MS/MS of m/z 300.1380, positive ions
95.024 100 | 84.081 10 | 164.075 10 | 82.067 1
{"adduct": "[M+H]+", "candidate_formulas": "C13H21N3O3S (+1.2 ppm), C11H23F2N3S2 (+1.9 ppm), C11H23FNO5P (+3.1 ppm); 31 CHNOPSFCl formulas within 10 ppm", "formula": "C13H21N3O3S", "fragments": "164.075 C6H14NO2S+; 95.024 C4H3N2O+; 84.081 C5H10N+", "groups": "amide; sulfone; pyrrolidine; pyrazole", "smiles": "CC(C)n1nccc1C(=O)N1CCC(CS(C)(=O)=O)C1", "instrument": "Bruker timsTOF Pro 2", "collision_energy": "60 eV", "ccs": "164.1"}
